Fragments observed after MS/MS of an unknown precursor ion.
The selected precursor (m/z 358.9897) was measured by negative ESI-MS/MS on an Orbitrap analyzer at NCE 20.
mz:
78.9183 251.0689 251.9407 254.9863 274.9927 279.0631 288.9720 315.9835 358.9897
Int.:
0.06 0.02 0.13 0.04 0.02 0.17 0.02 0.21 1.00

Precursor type [M-H]-; M(neutral) = 358.9897 + 1.0073 = 359.9970 Da.
Allowing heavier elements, C13H9BrN6O2 fits at -0.2 ppm (RDBE 12).
Fragments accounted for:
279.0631 C13H7N6O2-, loss of hydrogen bromide (BrH)
78.9183 Br-, loss of C13H8N6O2; bromide
With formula C13H9BrN6O2, the structure that explains the spectrum is Cn1cc(-c2noc(-c3cc(Br)cc4[nH]c(=O)[nH]c34)n2)cn1.
